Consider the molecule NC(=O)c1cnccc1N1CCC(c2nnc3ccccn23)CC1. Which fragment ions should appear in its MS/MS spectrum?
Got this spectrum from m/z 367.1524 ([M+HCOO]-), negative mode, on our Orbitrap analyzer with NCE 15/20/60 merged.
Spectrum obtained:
44.9978 100
321.1469 24 C17H17N6O-
41.9983 6 CNO-
